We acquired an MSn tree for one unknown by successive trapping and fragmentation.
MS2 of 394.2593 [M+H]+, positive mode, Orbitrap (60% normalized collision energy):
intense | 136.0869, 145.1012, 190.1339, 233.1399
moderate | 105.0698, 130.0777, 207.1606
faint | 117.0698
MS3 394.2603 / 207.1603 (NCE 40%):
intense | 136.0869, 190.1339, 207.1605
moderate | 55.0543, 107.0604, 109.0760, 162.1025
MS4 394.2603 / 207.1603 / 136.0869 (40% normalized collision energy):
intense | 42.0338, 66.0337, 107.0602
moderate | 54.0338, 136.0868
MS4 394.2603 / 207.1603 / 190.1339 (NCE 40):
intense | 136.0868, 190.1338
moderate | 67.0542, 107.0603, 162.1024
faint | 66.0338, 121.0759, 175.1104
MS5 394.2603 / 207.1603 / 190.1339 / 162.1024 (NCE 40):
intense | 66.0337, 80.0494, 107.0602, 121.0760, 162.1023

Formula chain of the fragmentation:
C23H32N5O+, minus C12H13NO gives C11H19N4+, minus C4H9N gives C7H10N3+
C23H32N5O+, minus C12H13NO gives C11H19N4+, minus H3N gives C11H16N3+, minus C2H4 gives C9H12N3+
1. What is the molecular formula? C23H31N5O
2. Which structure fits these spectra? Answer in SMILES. Cc1ccc2c(c1)C(NC(=O)NC1CCN(c3cc(C)nc(C)n3)CC1)CCC2
